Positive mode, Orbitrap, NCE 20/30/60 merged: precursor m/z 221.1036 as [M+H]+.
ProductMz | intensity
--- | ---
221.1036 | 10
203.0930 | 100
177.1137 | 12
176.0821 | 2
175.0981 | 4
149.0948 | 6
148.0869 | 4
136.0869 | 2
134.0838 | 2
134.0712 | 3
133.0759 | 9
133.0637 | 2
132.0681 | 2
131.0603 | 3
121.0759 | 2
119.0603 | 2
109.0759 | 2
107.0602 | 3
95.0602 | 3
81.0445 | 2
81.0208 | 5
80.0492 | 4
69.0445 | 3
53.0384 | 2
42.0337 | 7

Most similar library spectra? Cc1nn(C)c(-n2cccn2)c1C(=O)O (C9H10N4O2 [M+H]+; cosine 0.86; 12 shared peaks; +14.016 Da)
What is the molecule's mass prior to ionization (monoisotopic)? 220.0960
Best-fit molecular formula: C10H12N4O2
Rings/DBs: 7
Moieties: carboxylic acid; pyrazole
Proposed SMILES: Cc1cnn(-c2c(C(=O)O)c(C)nn2C)c1
